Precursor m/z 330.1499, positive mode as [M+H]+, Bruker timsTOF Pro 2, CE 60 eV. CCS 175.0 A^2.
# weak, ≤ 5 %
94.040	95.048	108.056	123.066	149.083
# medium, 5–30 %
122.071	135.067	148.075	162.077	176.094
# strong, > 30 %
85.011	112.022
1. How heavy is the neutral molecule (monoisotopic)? 329.1423
2. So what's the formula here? C15H19N7S
3. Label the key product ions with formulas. 176.094 C8H10N5+, 162.077 C7H8N5+, 135.067 C6H7N4+, 112.022 C5H6NS+
4. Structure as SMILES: Cc1nc2cncc(N3CCN(Cc4scnc4C)CC3)n2n1
